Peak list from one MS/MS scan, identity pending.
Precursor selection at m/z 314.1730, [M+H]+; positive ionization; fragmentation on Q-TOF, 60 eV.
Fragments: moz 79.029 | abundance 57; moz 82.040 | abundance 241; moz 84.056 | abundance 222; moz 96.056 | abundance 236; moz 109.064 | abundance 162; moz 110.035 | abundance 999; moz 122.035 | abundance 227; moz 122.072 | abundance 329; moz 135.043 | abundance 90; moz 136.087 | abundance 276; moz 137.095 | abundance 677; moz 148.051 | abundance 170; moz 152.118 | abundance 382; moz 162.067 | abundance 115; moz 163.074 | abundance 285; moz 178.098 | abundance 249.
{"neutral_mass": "313.1651", "precursor_ion": "C15H20N7O+", "fragments": "178.098 C9H12N3O+; 152.118 C8H14N3+; 136.087 C7H10N3+; 122.072 C6H8N3+; 110.035 C4H4N3O+", "formula": "C15H19N7O", "rdbe": "10", "groups": "nitrile; urea; pyrazole", "smiles": "CC(C)(C)c1ccc(NC(=O)Nc2ccn(CCC#N)n2)nn1"}
